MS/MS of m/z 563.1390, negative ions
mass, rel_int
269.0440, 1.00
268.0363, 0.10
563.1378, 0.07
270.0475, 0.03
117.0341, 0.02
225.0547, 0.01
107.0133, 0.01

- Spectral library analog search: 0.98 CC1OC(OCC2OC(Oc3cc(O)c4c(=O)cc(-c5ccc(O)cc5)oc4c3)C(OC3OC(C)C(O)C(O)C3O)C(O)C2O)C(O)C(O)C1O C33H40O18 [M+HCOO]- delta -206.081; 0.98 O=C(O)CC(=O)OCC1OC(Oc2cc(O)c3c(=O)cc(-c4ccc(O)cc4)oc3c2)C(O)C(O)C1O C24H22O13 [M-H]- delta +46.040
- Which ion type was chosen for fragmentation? [M-H]-
- Elemental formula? C26H28O14
- Can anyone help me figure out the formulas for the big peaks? 269.0440 C15H9O5-; 268.0363 C15H8O5-
- From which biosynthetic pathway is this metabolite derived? Shikimates and Phenylpropanoids; Flavonoids; Flavones
- Notes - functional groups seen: phenol, alcohol, glycoside, benzene ring
- Any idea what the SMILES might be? O=c1cc(-c2ccc(O)cc2)oc2cc(OC3OC(CO)C(O)C(O)C3OC3OCC(O)(CO)C3O)cc(O)c12
- Identify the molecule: apiin
- Anyone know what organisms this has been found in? Petroselinum crispum, Linum salsoloides, Limonium axillare and 2 more
- Which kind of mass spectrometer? Orbitrap ID-X
- Which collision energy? NCE 20/45/60 merged
